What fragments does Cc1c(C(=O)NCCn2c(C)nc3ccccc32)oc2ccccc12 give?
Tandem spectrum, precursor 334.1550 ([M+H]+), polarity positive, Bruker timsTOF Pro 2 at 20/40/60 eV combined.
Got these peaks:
[
77.039|3 [C6H5+]
103.055|16 [C8H7+]
115.055|2 [C9H7+]
131.050|3 [C9H7O+]
133.077|13 [C8H9N2+]
159.045|87 [C10H7O2+]
202.087|100 [C12H12NO2+]
334.156|32 [C20H20N3O2+]
]
